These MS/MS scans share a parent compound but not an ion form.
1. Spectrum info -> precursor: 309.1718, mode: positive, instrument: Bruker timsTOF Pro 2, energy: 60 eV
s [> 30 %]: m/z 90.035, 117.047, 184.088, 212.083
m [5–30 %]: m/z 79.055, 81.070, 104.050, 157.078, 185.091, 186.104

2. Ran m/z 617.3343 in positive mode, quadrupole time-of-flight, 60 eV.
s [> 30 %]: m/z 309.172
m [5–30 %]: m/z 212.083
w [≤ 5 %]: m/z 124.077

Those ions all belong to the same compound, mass 308.1645 from 309.1718 as [M+H]+; 308.1635 from 617.3343 as [2M+H]+.
{"formula": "C18H20N4O", "fragments": "from the [M+H]+ precursor, 212.083 C12H10N3O+, 186.104 C11H12N3+, 184.088 C11H10N3+, 90.035 C6H4N+, 79.055 C6H7+", "smiles": "C1CC1c1n[nH]c(-c2ccc(C(=O)N3CC4CCC3C4)cc2)n1"}
